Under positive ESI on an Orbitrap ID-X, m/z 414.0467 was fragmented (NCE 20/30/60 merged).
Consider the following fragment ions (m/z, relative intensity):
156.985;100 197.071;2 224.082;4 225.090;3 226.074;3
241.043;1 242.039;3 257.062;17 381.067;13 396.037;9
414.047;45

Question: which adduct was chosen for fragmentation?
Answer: [M+H]+
Question: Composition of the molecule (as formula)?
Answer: C20H13ClFN3O2S
Question: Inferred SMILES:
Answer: CN1C(=O)c2cccnc2Sc2cc(NC(=O)c3c(F)cccc3Cl)ccc21
